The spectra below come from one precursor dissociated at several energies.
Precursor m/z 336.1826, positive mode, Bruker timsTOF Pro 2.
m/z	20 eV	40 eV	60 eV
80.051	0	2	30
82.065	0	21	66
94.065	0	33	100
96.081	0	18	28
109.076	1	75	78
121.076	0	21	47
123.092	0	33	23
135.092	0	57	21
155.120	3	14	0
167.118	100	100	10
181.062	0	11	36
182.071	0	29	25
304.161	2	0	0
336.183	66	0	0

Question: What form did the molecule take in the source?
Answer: [M+H]+
Question: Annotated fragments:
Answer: 182.071 C11H8N3+, 155.120 C8H15N2O+, 135.092 C8H11N2+, 123.092 C7H11N2+, 121.076 C7H9N2+, 109.076 C6H9N2+, 94.065 C6H8N+, 80.051 C5H6N+
Question: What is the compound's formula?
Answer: C19H21N5O
Question: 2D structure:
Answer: COCCn1nc(C)c(CNc2cc(C#N)nc3ccccc23)c1C
